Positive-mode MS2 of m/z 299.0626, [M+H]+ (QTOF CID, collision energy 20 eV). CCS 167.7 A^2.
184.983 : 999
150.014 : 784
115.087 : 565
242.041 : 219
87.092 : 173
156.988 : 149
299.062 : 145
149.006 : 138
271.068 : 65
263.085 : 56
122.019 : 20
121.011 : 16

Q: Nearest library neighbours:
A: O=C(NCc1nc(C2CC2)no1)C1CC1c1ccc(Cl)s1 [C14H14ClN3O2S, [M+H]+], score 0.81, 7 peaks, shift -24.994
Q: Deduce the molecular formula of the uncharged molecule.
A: C13H15ClN2O2S
Q: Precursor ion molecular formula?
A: C13H16ClN2O2S+
Q: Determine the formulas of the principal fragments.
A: 242.041 C11H13ClNOS+, 184.983 C8H6ClOS+, 156.988 C7H6ClS+, 115.087 C5H11N2O+, 87.092 C4H11N2+
Q: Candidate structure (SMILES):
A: O=C1CN(C(=O)C2CC2c2ccc(Cl)s2)CCCN1
